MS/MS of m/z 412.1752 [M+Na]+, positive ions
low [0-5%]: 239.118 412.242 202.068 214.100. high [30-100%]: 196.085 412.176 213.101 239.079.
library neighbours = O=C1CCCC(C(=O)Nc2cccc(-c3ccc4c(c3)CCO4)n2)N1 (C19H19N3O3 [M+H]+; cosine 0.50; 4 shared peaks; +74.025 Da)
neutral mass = 389.1852
formula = C22H23N5O2
fragments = 239.079 C12H12N2NaO2+; 196.085 C10H11N3Na+
smiles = Cn1cc(-c2ccccc2)c(NC(=O)NCc2cccc(N3CCCC3=O)c2)n1
instrument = Bruker timsTOF Pro 2
collision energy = 40 eV
ccs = 201.2
